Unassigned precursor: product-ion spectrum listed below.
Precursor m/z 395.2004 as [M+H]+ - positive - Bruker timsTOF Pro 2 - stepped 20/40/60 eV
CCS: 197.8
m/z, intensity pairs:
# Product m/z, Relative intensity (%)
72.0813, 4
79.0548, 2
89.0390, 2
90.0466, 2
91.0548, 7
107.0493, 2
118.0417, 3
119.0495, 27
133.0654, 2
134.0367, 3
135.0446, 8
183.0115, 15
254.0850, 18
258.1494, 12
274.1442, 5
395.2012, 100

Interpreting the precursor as [M+H]+ gives M = 395.2004 - 1.0073, i.e. 394.1931 Da.
Formula: C20H30N2O4S, +1.3 ppm, RDBE 7 (one of 86 candidates at 10 ppm).
Main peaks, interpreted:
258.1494 C16H20NO2+, loss of C4H11NO2S
254.0850 C12H16NO3S+, loss of C8H15NO
183.0115 C8H7O3S+, loss of C12H24N2O
135.0446 C8H7O2+, loss of C12H24N2O2S
119.0495 C8H7O+, loss of C12H24N2O3S
Proposed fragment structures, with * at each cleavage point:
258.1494 *c1ccc(C)c(C(=O)N2CCC3(CCCOC3)C2)c1
254.0850 *C(=O)c1cc(S(=O)(=O)N(CC)CC)ccc1C
183.0115 *C(=O)c1cc(S(*)(=O)=O)ccc1C
119.0495 *C(=O)c1cc(*)ccc1C
Hence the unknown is CCN(CC)S(=O)(=O)c1ccc(C)c(C(=O)N2CCC3(CCCOC3)C2)c1, corresponding to C20H30N2O4S.
A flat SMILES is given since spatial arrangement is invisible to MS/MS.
